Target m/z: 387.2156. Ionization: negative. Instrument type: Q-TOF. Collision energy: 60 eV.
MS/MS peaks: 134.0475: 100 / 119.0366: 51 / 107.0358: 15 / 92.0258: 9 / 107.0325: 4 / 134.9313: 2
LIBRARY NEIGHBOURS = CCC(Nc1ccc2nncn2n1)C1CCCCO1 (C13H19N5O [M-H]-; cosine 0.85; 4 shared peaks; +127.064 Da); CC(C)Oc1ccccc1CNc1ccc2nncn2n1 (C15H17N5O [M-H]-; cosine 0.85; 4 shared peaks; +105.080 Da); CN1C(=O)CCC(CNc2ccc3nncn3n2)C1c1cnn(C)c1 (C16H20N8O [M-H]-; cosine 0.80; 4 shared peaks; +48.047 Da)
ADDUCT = [M+HCOO]-
FORMULA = C18H26N6O
FRAGMENTS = 134.0475 C5H4N5-, 119.0366 C5H3N4-
NAME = N-cycloheptyl-1-{[1,2,4]triazolo[4,3-b]pyridazin-6-yl}piperidine-4-carboxamide
SMILES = O=C(NC1CCCCCC1)C1CCN(c2ccc3nncn3n2)CC1
